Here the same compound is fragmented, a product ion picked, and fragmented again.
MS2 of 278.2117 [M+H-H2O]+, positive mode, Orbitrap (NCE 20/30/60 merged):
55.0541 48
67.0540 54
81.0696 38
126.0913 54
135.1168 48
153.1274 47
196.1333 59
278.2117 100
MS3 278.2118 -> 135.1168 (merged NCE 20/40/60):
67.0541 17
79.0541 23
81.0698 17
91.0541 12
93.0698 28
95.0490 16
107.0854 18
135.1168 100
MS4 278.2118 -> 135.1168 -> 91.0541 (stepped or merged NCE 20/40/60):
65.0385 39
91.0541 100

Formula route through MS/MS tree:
C17H28NO2+ -(C7H13NO2)-> C10H15+ -(C3H8)-> C7H7+
Which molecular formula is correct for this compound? C17H29NO3
In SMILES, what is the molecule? CC(O)(CC(=O)NC1CCOC2(CCCCC2)C1)C1CC1
